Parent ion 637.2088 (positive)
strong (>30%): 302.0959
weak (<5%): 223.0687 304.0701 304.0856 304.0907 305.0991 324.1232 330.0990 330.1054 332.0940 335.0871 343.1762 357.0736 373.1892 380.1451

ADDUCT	[2M+Na]+
NEUTRAL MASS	307.1103
FORMULA	C13H17N5O2S
INSTRUMENT	Bruker timsTOF Pro 2
COLLISION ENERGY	40 eV
CCS	244.3
